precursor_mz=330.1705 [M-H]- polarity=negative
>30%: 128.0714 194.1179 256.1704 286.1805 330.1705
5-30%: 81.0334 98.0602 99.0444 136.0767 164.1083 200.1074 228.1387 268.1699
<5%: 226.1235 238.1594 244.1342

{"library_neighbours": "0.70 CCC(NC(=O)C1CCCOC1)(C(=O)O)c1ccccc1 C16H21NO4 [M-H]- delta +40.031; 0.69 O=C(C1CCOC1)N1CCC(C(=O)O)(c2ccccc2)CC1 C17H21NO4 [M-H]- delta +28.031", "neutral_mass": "331.1784", "formula": "C19H25NO4", "precursor_ion": "C19H24NO4-", "groups": "carboxylic acid; amide; benzene ring", "smiles": "Cc1cccc(C2(NC(=O)C3CC(C)C(C(=O)O)O3)CCCC2)c1", "instrument": "Bruker timsTOF Pro 2", "collision_energy": "40 eV", "ccs": "192.1"}
